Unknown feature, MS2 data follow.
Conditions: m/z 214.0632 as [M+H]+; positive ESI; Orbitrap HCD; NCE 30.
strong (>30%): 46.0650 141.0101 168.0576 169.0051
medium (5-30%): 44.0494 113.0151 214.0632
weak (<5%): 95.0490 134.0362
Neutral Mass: 213.0557
Precursor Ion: C10H13ClNO2+
Fragments: 169.0051 C8H6ClO2+, 168.0576 C9H11ClN+, 141.0101 C7H6ClO+, 113.0151 C6H6Cl+, 46.0650 C2H8N+, 44.0494 C2H6N+
Neutral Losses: C2H7N (dimethylamine or ethylamine) to 169.0051; CH2O2 (formic acid (or H2O + CO)) to 168.0576
Formula: C10H12ClNO2
Rdbe: 5
Groups: carboxylic acid, tertiary amine, benzene ring, aryl chloride
Smiles: CN(C)C(C(=O)O)c1ccccc1Cl
